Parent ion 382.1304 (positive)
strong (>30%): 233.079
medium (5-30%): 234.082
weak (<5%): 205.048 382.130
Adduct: [M+H]+
Neutral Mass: 381.1222
Candidate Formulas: C16H22F3NO4S (+2.5 ppm), C20H20N3O3P (-2.9 ppm), C19H25ClNO3P (-7.7 ppm); 117 CHNOPSFCl formulas within 10 ppm
Formula: C16H22F3NO4S
Smiles: CCOc1cc(CN2CCCS(=O)(=O)CC2)ccc1OCC(F)(F)F
Instrument: Bruker timsTOF Pro 2
Collision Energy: 20 eV
Ccs: 187.6
